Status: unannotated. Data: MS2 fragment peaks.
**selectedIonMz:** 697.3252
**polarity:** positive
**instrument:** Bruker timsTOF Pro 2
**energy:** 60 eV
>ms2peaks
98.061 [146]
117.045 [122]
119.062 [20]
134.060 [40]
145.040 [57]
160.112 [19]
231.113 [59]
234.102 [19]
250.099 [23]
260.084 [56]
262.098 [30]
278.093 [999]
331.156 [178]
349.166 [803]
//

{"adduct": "[2M+H]+", "formula": "C20H20N4O2", "smiles": "Cc1nc(C(=O)Nc2cccc(C(=O)N3CCCC3)c2C)ccc1C#N", "name": "5-cyano-6-methyl-N-[2-methyl-3-(pyrrolidine-1-carbonyl)phenyl]pyridine-2-carboxamide"}
